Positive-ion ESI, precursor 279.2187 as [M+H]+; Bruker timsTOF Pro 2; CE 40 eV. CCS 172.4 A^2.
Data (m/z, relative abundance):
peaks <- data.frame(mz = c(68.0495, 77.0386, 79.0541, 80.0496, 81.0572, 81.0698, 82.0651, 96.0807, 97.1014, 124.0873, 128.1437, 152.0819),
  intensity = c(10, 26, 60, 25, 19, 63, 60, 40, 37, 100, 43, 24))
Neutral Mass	278.2107
Precursor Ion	C15H27N4O+
Fragments	124.0873 C6H10N3+; 82.0651 C5H8N+; 81.0698 C6H9+
Formula	C15H26N4O
Rdbe	5
Groups	amide
Smiles	CC1CCC(N(C)C(=O)CCCCc2c[nH]nn2)CC1
Name	N-methyl-N-(4-methylcyclohexyl)-5-(1H-1,2,3-triazol-4-yl)pentanamide
